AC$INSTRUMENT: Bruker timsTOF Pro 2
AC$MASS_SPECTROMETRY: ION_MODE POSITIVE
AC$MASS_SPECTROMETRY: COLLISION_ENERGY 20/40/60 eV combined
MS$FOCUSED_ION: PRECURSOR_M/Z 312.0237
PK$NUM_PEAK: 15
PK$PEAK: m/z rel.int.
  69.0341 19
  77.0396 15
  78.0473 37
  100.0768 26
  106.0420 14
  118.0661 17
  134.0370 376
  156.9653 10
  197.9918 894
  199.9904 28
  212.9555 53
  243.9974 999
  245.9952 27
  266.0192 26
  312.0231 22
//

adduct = [M+H]+
formula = C13H14BrNO3
smiles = CN(C(=O)C1CC1)C(C(=O)O)c1cccc(Br)c1
